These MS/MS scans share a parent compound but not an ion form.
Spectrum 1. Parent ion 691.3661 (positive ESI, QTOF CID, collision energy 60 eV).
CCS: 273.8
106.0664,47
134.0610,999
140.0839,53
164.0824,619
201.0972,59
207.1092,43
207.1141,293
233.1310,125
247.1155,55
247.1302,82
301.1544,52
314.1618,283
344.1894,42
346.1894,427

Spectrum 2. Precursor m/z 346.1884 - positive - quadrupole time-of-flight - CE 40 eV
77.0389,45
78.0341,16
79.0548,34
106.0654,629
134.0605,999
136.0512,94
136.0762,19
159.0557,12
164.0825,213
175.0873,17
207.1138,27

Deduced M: 345.1794 from 691.3661 as [2M+H]+, 345.1811 from 346.1884 as [M+H]+.
1. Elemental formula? C17H23N5O3
2. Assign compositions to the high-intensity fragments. from the [2M+H]+ precursor, 346.1894 C17H24N5O3+; 314.1618 C16H20N5O2+; 207.1141 C11H15N2O2+; 164.0824 C8H10N3O+; 134.0610 C8H8NO+
3. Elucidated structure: n1(CC)c(C2CC(OC)CN2C(=O)c2cncc(CC)c2)n[nH]c1=O
